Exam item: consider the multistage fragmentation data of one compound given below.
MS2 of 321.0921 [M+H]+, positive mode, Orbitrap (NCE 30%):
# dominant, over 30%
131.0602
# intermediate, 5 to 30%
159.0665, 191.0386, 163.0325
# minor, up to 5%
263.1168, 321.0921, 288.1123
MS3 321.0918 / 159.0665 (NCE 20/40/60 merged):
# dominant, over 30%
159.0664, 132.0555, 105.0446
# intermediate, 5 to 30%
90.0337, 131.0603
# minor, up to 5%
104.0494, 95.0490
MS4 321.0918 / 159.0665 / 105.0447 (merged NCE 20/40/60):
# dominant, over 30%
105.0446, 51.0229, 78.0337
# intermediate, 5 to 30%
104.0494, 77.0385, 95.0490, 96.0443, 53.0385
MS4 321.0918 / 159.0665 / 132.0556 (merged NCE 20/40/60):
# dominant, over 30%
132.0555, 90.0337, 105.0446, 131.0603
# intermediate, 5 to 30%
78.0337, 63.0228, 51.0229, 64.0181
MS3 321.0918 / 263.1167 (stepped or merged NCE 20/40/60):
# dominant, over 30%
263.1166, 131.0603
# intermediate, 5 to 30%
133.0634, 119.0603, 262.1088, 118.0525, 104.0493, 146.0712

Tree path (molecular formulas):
C16H13N6S+, minus C8H6N2S gives C8H7N4+, minus C2H2N2 gives C6H5N2+
C16H13N6S+, minus C8H6N2S gives C8H7N4+, minus CHN gives C7H6N3+
1. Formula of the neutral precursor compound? C16H12N6S
2. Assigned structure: c1ccc2[nH]c(CSc3n[nH]c4nc5ccccc5n34)nc2c1
